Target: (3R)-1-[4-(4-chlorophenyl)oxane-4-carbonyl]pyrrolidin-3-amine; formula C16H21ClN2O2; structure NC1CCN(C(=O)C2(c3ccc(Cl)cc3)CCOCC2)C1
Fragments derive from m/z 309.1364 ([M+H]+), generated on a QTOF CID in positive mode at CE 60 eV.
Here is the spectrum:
# s (above 30% of base peak)
125.0157 [C7H6Cl+], 137.0156 [C8H6Cl+], 130.0781 [C10H10+], 129.0700 [C10H9+], 115.0551 [C9H7+]
# m (5-30%)
103.0544 [C8H7+], 102.0466 [C8H6+], 139.0315 [C8H8Cl+], 116.0620 [C9H8+], 101.0388 [C8H5+], 128.0625 [C10H8+], 142.0775 [C11H10+], 151.0314 [C9H8Cl+], 141.0705 [C11H9+], 165.0466 [C10H10Cl+], 89.0390 [C7H5+]
